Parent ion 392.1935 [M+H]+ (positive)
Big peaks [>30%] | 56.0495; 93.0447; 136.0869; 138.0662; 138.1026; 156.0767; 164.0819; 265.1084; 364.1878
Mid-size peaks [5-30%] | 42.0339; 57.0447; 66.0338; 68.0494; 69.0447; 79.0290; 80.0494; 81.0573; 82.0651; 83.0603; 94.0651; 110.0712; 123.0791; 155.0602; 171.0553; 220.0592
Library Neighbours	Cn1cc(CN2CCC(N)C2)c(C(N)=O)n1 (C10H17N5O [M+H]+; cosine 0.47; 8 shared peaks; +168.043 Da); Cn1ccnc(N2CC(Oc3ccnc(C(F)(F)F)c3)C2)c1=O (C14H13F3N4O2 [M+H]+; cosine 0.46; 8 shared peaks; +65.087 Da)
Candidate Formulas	C17H33Cl2F2NO2 (+1.5 ppm), C19H21N9O (-1.7 ppm), C23H28ClF2N (-4.1 ppm), C10H30ClN9O3S (-4.8 ppm); 38 CHNOPSFCl formulas within 5 ppm
Formula	C19H21N9O
Fragments	265.1084 C15H13N4O+; 155.0602 C10H7N2+; 93.0447 C5H5N2+; 83.0603 C4H7N2+; 80.0494 C5H6N+; 68.0494 C4H6N+; 66.0338 C4H4N+; 56.0495 C3H6N+
Smiles	CC1=C(C(=O)Nc2cccc(-c3n[nH]c(C4CC4)n3)c2)C(C)n2nnnc2N1C
Instrument	Orbitrap ID-X, MSn scans merged into one pseudo-MS2
Collision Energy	stepped or merged NCE 15/20/30/40/60
